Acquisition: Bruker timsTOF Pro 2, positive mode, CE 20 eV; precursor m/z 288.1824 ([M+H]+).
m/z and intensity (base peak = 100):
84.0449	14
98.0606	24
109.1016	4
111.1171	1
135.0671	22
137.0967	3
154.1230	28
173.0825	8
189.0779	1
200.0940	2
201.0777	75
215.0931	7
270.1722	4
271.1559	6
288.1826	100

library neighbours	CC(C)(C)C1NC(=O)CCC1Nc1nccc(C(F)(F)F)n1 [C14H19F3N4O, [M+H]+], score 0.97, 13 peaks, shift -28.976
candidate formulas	C15H21N5O (+1.8 ppm), C15H29NS2 (+3.4 ppm), C14H26ClN3O (-4.6 ppm), C9H23F2N5O3 (-6.2 ppm), C14H25NO5 (+6.4 ppm); 10 CHNOPSFCl formulas within 10 ppm
formula	C15H21N5O
name	2-{[(2S,3R)-2-tert-butyl-6-oxopiperidin-3-yl]amino}-6-methylpyrimidine-4-carbonitrile
smiles	Cc1cc(C#N)nc(NC2CCC(=O)NC2C(C)(C)C)n1
